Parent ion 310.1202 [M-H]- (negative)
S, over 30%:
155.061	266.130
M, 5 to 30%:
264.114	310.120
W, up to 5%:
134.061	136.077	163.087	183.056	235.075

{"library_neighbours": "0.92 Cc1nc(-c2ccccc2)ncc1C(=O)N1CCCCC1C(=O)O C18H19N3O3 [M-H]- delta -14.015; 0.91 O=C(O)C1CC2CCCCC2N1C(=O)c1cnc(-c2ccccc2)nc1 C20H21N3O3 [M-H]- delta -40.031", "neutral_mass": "311.1270", "candidate_formulas": "C17H17N3O3 (+1.6 ppm), C12H17F4N3O2 (+5.7 ppm), C13H23ClFNO4 (-8.0 ppm), C15H16F3N3O (+9.4 ppm); 36 CHNOPSFCl formulas within 10 ppm", "formula": "C17H17N3O3", "fragments": "266.130 C16H16N3O-, 264.114 C16H14N3O-, 155.061 C10H7N2-", "smiles": "O=C(O)C1CCCCN1C(=O)c1cnc(-c2ccccc2)nc1", "instrument": "Bruker timsTOF Pro 2", "collision_energy": "stepped 20/40/60 eV", "ccs": "179.4"}
